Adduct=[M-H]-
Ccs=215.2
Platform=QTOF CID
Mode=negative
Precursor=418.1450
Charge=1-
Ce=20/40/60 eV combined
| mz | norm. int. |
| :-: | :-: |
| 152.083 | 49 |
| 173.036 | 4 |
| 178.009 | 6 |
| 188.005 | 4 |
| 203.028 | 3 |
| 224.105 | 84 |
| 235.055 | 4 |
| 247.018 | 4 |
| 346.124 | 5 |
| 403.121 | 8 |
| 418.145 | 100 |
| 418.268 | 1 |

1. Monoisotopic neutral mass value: 419.1515
2. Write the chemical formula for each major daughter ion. 403.121 C19H21N3O5S-; 346.124 C17H20N3O3S-; 247.018 C11H7N2O3S-; 235.055 C11H11N2O2S-; 203.028 C10H7N2OS-
3. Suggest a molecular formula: C20H25N3O5S
4. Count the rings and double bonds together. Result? 10
5. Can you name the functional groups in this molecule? amide, methoxy, carbamate, benzene ring, piperidine, thiazole
6. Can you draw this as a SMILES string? CCOC(=O)N1CCC(C(=O)Nc2nc(-c3ccc(OC)cc3OC)cs2)CC1
